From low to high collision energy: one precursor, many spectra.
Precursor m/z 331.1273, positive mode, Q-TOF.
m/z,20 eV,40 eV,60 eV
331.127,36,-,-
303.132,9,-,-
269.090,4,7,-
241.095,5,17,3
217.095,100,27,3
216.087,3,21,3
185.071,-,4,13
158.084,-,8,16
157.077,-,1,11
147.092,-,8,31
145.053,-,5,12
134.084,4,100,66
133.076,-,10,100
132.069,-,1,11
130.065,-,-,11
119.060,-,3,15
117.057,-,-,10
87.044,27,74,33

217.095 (C10H12F3N2+) rules the low-energy spectrum, and 133.076 (C8H9N2+) rules the high-energy one.
ADDUCT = [M+H]+
FORMULA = C15H17F3N2O3
NAME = 1-(1,4-dioxane-2-carbonyl)-4-(2,2,2-trifluoroethyl)-1,2,3,4-tetrahydroquinoxaline
SMILES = O=C(C1COCCO1)N1CCN(CC(F)(F)F)c2ccccc21
